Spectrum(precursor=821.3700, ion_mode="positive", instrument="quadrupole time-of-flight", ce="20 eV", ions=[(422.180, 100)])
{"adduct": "[2M+Na]+", "formula": "C20H25N5O4", "smiles": "N(C(=O)N1CCCN(c2ccc(C(=O)OCC)cn2)CC1)c1cccnc1OC"}
